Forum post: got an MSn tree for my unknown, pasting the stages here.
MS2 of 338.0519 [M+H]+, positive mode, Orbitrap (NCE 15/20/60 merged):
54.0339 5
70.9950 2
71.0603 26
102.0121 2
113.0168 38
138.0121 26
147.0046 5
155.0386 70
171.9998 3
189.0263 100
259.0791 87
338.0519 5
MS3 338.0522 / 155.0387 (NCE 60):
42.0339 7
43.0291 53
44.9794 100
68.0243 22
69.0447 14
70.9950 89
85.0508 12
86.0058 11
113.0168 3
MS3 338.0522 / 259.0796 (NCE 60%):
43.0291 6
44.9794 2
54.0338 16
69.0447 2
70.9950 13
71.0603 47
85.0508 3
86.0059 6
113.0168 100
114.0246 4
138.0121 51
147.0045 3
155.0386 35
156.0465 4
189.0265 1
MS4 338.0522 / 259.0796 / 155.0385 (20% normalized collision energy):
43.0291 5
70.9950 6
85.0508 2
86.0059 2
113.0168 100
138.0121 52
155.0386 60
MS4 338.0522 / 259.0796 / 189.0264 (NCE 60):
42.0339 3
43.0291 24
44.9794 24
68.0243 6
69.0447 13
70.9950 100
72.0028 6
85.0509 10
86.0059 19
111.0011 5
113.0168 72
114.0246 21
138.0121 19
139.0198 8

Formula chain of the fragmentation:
C8H16N7O2S3+, minus C3H9N3O2S2 gives C5H7N4S+
C8H16N7O2S3+, minus HNO2S gives C8H15N6S2+, minus C3H8N2S gives C5H7N4S+
C8H16N7O2S3+, minus HNO2S gives C8H15N6S2+, minus C3H6N2 gives C5H9N4S2+
What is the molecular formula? C8H15N7O2S3
Top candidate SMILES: NC(N)=Nc1nc(CSCCC(N)=NS(N)(=O)=O)cs1
Chemical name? famotidine
